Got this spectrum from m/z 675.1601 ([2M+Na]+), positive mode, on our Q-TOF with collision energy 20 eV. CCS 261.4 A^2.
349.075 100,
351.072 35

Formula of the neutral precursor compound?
C15H19ClN2O2S
From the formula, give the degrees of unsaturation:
7
